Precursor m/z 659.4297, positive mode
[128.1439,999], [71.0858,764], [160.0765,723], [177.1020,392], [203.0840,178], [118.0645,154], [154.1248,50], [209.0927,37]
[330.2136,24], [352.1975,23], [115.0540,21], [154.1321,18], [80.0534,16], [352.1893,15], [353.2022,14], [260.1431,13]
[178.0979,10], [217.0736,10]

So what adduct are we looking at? [2M+H]+
MolecularFormula: C19H27N3O2
Formula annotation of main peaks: 160.0765 C10H10NO+, 128.1439 C8H18N+, 71.0858 C5H11+
Propose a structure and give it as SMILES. CC(C)C(C)N(C(=O)NCC1CC(=O)Nc2ccccc21)C1CC1
Which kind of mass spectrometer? Bruker timsTOF Pro 2
CE: 60 eV
CCS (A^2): 256.9
